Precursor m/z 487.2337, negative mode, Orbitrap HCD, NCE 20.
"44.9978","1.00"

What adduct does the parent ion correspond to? [M+HCOO]-. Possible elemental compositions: C26H34O6 (-0.1 ppm), C25H29F3N4 (+2.4 ppm), C21H43ClO3S2 (+2.9 ppm); 55 CHNOPSFCl formulas within 5 ppm. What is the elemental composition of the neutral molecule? C26H34O6. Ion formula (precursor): C27H35O8-. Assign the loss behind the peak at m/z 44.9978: C26H34O6. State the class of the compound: Phenylpropanoids and polyketides / Coumarins and derivatives. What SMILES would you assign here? CC(=O)OC1CCC2(C)C(COc3ccc4ccc(=O)oc4c3)C(C)(O)CCC2C1(C)C. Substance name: 3-O-Acetylepisamarcandin. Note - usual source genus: Ferula.
